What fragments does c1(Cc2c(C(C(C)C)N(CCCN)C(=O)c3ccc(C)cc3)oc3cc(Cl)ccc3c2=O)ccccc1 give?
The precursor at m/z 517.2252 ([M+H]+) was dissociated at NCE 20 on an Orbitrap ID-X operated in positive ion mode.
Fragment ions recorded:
major [>30%]: 176.1072 [C11H14NO+]
moderate [5-30%]: 193.1338 [C11H17N2O+]
minor [<5%]: 119.0495 [C8H7O+] / 325.0994 [C20H18ClO2+] / 517.2244 [C31H34ClN2O3+]
